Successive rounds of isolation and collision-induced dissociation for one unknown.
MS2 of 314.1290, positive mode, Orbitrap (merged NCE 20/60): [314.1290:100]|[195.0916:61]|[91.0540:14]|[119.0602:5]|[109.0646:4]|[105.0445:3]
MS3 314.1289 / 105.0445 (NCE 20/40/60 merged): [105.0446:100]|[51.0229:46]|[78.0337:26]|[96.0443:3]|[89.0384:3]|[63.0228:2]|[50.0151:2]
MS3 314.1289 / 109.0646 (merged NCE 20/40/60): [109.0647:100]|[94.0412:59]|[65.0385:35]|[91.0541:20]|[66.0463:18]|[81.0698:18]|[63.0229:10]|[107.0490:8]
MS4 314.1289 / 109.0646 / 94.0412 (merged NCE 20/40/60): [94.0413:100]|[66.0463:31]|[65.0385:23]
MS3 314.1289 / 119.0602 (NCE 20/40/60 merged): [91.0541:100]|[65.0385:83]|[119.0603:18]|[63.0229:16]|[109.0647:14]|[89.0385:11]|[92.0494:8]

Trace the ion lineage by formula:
C20H16N3O+, minus C13H9NO gives C7H7N2+
How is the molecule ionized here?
[M+H]+
Based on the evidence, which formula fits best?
C20H15N3O
Molecule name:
3-(4-methylphenyl)-2-(3-pyridinyl)-4(3H)-quinazolinone
Molecular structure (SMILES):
c1cccc2c(=O)n(-c3ccc(C)cc3)c(-c3cccnc3)nc12
